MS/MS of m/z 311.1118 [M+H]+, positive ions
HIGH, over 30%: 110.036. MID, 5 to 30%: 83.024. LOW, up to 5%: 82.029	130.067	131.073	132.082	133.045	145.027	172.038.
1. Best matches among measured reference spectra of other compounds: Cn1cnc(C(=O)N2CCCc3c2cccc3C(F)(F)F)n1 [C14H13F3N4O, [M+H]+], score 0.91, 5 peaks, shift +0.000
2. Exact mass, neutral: 310.1041
3. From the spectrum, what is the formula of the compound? C14H13F3N4O
4. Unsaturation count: 9
5. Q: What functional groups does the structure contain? amide; benzene ring; trifluoromethyl
6. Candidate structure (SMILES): Cn1cnc(C(=O)N2CCC(C(F)(F)F)c3ccccc32)n1
7. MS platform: Bruker timsTOF Pro 2
8. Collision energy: 60 eV
9. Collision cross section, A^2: 158.6
